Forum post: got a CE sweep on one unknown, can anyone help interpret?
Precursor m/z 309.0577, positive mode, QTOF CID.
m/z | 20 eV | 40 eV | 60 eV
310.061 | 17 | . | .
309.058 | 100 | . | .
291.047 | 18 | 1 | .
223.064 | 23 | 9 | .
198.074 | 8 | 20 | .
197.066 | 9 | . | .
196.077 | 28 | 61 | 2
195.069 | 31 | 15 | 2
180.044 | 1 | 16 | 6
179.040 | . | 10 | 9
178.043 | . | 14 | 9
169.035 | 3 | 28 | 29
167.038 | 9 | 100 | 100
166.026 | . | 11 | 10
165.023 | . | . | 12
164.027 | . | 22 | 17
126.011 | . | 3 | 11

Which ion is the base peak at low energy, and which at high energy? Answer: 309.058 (C13H14ClN4OS+) and 167.038 (C8H8ClN2+), respectively.
ADDUCT: [M+H]+
FRAGMENTS: 291.047 C13H12ClN4S+, 195.069 C10H12ClN2+, 179.040 C7H7N4S+, 167.038 C8H8ClN2+, 165.023 C6H5N4S+, 164.027 C9H7ClN+, 126.011 C6H5ClN+
FORMULA: C13H13ClN4OS
SMILES: CN1CCCN(C(=O)c2cnsn2)c2cc(Cl)ccc21
